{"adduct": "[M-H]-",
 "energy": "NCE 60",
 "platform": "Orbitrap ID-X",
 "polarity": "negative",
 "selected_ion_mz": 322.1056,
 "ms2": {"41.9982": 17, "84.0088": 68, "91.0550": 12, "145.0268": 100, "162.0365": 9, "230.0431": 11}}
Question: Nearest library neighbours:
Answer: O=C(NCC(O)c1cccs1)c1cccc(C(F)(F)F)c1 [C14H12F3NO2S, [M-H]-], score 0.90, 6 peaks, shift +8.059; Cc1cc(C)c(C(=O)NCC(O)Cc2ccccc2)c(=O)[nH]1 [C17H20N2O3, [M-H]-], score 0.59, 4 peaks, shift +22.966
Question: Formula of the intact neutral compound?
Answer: C17H16F3NO2
Question: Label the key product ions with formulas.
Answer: 230.0431 C10H7F3NO2-; 145.0268 C7H4F3-; 91.0550 C7H7-; 84.0088 C3H2NO2-; 41.9982 CNO-
Question: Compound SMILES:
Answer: O=C(NCC(O)Cc1ccccc1)c1cccc(C(F)(F)F)c1
